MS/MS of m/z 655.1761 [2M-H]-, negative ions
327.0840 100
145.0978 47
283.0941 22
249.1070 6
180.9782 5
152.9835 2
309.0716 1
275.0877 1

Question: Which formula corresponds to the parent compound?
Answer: C14H20N2O3S2
Question: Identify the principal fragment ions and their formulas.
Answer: 327.0840 C14H19N2O3S2-, 283.0941 C13H19N2OS2-, 145.0978 C6H13N2O2-
Question: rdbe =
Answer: 6
Question: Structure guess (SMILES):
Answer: CN(C)CCN(CC(=O)O)C(=O)C1SCCc2sccc21
Question: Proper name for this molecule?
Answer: 2-{N-[2-(dimethylamino)ethyl]-1-{4H,6H,7H-thieno[3,2-c]thiopyran-4-yl}formamido}acetic acid
Question: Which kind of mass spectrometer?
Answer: Bruker timsTOF Pro 2
Question: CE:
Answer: stepped 20/40/60 eV
Question: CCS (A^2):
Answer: 252.1
